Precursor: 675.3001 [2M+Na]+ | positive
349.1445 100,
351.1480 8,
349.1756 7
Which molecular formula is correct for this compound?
C18H19FN4O
Which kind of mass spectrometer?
Bruker timsTOF Pro 2
CE:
20 eV
CCS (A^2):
247.2
